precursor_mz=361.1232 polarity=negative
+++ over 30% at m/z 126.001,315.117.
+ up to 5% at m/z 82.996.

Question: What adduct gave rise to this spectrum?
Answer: [M+HCOO]-
Question: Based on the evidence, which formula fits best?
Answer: C17H20N2O2S
Question: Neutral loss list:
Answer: CH2O2 (formic acid from the adduct) to 315.117
Question: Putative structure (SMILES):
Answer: CC(C)(CNC(=O)c1cc(C(N)=O)cs1)Cc1ccccc1
Question: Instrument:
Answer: Bruker timsTOF Pro 2
Question: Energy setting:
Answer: stepped 20/40/60 eV
Question: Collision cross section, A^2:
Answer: 186.6
